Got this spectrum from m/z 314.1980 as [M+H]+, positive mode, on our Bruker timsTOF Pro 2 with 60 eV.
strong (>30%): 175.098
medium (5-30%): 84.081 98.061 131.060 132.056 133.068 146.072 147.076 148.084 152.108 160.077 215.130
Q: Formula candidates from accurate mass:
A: C17H23N5O (+1.5 ppm), C13H28FNO6 (+2.1 ppm), C15H28N3O2P (-3.8 ppm), C13H29ClFN3O2 (-8.0 ppm), C11H28ClN5O3 (+8.5 ppm); 17 CHNOPSFCl formulas within 10 ppm
Q: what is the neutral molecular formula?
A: C17H23N5O
Q: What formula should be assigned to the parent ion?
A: C17H24N5O+
Q: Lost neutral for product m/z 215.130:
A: C5H9NO
Q: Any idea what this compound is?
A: 1-{1,3-dimethyl-1H-pyrazolo[3,4-b]pyridin-4-yl}-3-(pyrrolidine-1-carbonyl)pyrrolidine
Q: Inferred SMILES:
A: Cc1nn(C)c2nccc(N3CCC(C(=O)N4CCCC4)C3)c12
